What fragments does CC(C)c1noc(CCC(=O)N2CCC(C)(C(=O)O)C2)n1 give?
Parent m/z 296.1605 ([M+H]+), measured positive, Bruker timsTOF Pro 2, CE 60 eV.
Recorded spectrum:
data <- data.frame(mz = c(184.098, 156.102, 128.072, 112.077, 110.097, 110.061, 85.065, 84.082, 82.066, 68.050),
  rel = c(0.04, 0.05, 0.10, 0.13, 0.06, 0.05, 0.04, 1.00, 0.14, 0.02),
  ann = c("C9H14NO3+", "C8H14NO2+", "C6H10NO2+", "C6H10NO+", "C7H12N+", "C6H8NO+", "C5H9O+", "C5H10N+", "C5H8N+", "C4H6N+"))
